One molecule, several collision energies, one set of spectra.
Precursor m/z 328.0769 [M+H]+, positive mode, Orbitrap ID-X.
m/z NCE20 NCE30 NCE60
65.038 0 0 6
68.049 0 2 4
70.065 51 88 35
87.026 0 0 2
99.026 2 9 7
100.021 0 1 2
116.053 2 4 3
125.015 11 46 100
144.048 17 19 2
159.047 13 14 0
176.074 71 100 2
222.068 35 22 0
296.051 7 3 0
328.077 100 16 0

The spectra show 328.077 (C15H19ClNO3S+) as the strongest signal at low energy, with 125.015 (C7H6Cl+) taking its place at high energy.
1. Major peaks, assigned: 222.068 C12H13ClNO+; 176.074 C7H14NO2S+; 159.047 C7H11O2S+; 144.048 C6H10NOS+; 125.015 C7H6Cl+; 70.065 C4H8N+
2. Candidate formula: C15H18ClNO3S
3. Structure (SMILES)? COC(=O)CSC1CCN(C(=O)Cc2ccccc2Cl)C1
